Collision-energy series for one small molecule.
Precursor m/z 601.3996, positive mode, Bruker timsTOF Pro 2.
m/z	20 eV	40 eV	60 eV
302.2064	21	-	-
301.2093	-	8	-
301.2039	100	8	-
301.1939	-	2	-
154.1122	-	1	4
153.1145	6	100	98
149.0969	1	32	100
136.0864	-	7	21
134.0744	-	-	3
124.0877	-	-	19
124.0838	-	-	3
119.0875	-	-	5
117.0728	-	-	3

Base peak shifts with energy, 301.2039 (C17H25N4O+) first, then 149.0969 (C10H13O+) at the top of the ramp.
- Name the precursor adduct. [2M+H]+
- Fragmentation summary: 301.2039 C17H25N4O+; 153.1145 C7H13N4+; 149.0969 C10H13O+; 124.0877 C6H10N3+
- What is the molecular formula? C17H24N4O
- Which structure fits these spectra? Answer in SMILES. C1CC1c1nnc(CNC(C)c2cc(C)ccc2OC)n1C
